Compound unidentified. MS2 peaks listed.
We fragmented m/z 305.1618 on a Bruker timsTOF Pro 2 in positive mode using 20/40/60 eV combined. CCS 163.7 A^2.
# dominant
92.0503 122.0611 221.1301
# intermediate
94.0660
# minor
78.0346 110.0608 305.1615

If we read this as [M+H]+, the neutral should be 305.1618 - 1.0073 = 304.1545 Da.
Mass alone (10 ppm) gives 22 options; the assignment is C15H20N4O3, error +3.2 ppm, RDBE 8.
Key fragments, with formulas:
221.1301 C12H17N2O2+, loss of C3H4N2O
122.0611 C7H8NO+, loss of C8H13N3O2
94.0660 C6H8N+, loss of C9H13N3O3
92.0503 C6H6N+, loss of C9H15N3O3
Fragments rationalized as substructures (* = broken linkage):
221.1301 *C1C(C)OCCN1Cc1cccnc1OC
122.0611 *Cc1cccnc1OC
94.0660 *Cc1cccnc1*
92.0503 *Cc1cccnc1*
Annotation: n1oc(C2C(C)OCCN2Cc2cccnc2OC)nc1C, C15H20N4O3
